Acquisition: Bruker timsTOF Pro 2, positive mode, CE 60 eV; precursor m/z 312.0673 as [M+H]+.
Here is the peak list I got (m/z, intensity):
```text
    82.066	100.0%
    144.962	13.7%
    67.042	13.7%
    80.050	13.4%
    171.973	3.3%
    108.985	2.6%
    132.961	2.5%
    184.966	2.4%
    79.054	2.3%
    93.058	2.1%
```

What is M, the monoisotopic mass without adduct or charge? 311.0592
Which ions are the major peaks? 144.962 C6H3Cl2+; 82.066 C5H8N+; 67.042 C4H5N+
Peak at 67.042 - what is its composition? C4H5N+
Chemical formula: C14H15Cl2N3O
Compute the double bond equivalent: 8
Any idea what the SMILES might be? Clc1ccc(-c2noc(CCC3CCNC3)n2)cc1Cl
Name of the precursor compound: 3-(3,4-dichlorophenyl)-5-[2-(pyrrolidin-3-yl)ethyl]-1,2,4-oxadiazole
